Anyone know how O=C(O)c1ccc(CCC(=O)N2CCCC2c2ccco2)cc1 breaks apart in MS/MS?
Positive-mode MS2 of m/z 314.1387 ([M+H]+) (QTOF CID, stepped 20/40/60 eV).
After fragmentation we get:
>30%: 70.066 [C4H8N+]	77.039 [C6H5+]	91.055 [C7H7+]	103.055 [C8H7+]	121.066 [C8H9O+]
5-30%: 93.071 [C7H9+]	105.071 [C8H9+]	131.050 [C9H7O+]	138.092 [C8H12NO+]	149.060 [C9H9O2+]	246.113 [C14H16NO3+]	314.139 [C18H20NO4+]
Ion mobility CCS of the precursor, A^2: 174.6
